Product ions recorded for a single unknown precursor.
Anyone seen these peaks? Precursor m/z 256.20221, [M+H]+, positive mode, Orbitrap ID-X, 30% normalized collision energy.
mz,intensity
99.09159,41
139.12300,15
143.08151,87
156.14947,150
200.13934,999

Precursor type [M+H]+; M(neutral) = 256.20221 - 1.0073 = 255.1949 Da.
Single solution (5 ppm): C13H25N3O2, +1.0 ppm, RDBE 3.
Taking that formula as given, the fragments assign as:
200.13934 C9H18N3O2+, loss of butene (C4H8)
156.14947 C8H18N3+, loss of C5H8O2 (Boc group as isobutene + CO2)
143.08151 C6H11N2O2+, loss of C7H15N
99.09159 C5H11N2+, loss of C8H15NO2
Compound: CC(C)(C)OC(=O)N1CCN(CC2CNC2)CC1; Formula: C13H25N3O2
